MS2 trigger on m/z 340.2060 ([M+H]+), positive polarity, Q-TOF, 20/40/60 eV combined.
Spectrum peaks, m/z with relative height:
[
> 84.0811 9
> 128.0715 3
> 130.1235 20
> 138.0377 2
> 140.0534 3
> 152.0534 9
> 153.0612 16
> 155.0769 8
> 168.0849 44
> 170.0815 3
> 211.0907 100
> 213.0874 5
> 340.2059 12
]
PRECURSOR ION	C17H30N3O2S+
FORMULA	C17H29N3O2S
RDBE	5
SMILES	CCOC1CCN(C(=O)NCCc2nc(C(C)(C)C)cs2)CC1
NAME	N-[2-(4-tert-butyl-1,3-thiazol-2-yl)ethyl]-4-ethoxypiperidine-1-carboxamide
